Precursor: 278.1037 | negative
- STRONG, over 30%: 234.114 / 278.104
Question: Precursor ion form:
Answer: [M-H]-
Question: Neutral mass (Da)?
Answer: 279.1107
Question: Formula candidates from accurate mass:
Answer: C10H13F4N5 (+1.0 ppm), C14H17NO5 (+1.1 ppm), C15H21NS2 (-2.0 ppm), C9H18ClN5O3 (+4.2 ppm), C9H17F4NO4 (+5.8 ppm); 17 CHNOPSFCl formulas within 10 ppm
Question: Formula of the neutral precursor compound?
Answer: C14H17NO5
Question: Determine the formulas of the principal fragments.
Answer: 234.114 C13H16NO3-
Question: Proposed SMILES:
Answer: O=C(CCC1CCCO1)Nc1ccc(O)c(C(=O)O)c1
Question: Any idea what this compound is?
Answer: 2-hydroxy-5-[3-(oxolan-2-yl)propanamido]benzoic acid
Question: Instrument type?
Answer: Bruker timsTOF Pro 2
Question: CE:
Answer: 20 eV
Question: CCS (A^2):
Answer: 164.2
